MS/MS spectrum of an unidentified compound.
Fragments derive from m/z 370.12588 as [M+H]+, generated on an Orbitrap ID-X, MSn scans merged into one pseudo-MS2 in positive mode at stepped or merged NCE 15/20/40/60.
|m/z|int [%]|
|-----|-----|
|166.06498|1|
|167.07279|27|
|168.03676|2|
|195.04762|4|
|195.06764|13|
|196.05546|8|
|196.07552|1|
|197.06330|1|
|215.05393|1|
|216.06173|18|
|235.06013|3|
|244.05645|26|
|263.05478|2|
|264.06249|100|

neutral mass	369.1188
precursor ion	C18H19F3NO4+
fragments	244.05645 C14H8F2NO+; 216.06173 C13H8F2N+; 167.07279 C12H9N+
formula	C18H18F3NO4
rdbe	9
class	Benzoic acids and derivatives
groups	ester, alcohol, aniline nitrogen, benzene ring, trifluoromethyl
name	Etofenamate
smiles	C(COC(=O)c1ccccc1Nc1cccc(C(F)(F)F)c1)OCCO
